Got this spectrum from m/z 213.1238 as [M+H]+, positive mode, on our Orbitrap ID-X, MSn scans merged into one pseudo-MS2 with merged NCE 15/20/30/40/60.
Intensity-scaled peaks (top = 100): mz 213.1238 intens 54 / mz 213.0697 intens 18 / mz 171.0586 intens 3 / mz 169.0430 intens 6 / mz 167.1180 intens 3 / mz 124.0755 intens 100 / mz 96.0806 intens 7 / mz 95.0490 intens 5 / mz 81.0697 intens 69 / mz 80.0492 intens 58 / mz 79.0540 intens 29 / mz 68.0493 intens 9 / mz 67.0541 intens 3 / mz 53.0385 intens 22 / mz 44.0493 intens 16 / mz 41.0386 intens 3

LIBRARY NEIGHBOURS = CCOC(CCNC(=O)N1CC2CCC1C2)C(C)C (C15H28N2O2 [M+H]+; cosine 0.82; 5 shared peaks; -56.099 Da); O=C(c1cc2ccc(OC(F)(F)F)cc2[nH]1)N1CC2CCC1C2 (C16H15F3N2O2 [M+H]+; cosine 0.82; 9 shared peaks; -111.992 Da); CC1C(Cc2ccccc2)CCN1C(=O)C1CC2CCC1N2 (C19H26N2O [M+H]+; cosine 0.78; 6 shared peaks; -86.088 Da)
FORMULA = C10H16N2O3
RDBE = 4
SMILES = CC(NC(=O)N1CC2CCC1C2)C(=O)O
